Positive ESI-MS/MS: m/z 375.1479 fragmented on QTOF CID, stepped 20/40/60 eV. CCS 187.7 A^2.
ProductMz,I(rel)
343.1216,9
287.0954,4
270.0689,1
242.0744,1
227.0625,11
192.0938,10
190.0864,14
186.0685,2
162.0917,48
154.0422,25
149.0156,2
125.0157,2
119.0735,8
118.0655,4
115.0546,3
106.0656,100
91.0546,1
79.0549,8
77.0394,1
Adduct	[M+H]+
Neutral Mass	374.1397
Formula	C20H23ClN2O3
Groups	amide; methoxy; benzene ring; aryl chloride
Smiles	CCC(=O)NC(C(=O)NCC(OC)c1ccc(Cl)cc1)c1ccccc1
